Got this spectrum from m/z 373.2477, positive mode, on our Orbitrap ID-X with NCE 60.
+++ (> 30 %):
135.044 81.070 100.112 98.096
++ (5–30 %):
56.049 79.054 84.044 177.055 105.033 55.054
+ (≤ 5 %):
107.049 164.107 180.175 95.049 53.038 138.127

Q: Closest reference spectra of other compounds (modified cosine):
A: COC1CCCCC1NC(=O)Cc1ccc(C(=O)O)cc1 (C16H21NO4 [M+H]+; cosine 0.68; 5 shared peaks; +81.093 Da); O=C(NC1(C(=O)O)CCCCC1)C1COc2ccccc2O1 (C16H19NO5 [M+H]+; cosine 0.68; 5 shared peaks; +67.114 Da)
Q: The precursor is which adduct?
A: [M+H]+
Q: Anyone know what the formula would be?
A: C22H32N2O3
Q: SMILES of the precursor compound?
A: CC1CCN(C2CCC(NC(=O)CC3COc4ccccc4O3)CC2)CC1
